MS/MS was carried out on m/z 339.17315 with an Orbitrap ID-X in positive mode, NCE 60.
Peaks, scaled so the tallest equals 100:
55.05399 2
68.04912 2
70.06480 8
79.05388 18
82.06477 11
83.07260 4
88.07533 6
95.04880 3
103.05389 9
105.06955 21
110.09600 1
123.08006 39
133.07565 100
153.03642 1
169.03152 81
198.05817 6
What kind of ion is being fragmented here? [M+H]+
Exact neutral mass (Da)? 338.1664
Best-matching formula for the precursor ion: C17H27N2O3S+
Can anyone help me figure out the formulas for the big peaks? 198.05817 C9H12NO2S+; 169.03152 C8H9O2S+; 123.08006 C8H11O+; 105.06955 C8H9+; 103.05389 C8H7+; 82.06477 C5H8N+; 79.05388 C6H7+; 70.06480 C4H8N+
Which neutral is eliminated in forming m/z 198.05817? C8H15NO
What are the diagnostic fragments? 70.06480 = pyrrolinium (proline/pyrrolidine immonium)
MolecularFormula: C17H26N2O3S
Unsaturation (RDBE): 6
Functional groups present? alcohol, tertiary amine, sulfonamide, benzene ring, piperidine, pyrrolidine
Annotated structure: CCc1ccc(S(=O)(=O)N2CCC(N3CCC(O)C3)CC2)cc1
